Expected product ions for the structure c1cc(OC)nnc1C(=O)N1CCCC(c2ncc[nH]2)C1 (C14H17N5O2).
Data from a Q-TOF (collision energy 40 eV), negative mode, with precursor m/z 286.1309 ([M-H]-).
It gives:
89.0144 124 [C5HN2-] / 95.0249 167 [C4H3N2O-] / 117.0443 116 [C7H5N2-] / 119.0592 266 / 120.0565 222 [C6H6N3-] / 134.0342 132 [C6H4N3O-]
148.0873 999 [C8H10N3-] / 164.0480 173 [C7H6N3O2-]
CCS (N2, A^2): 166.1
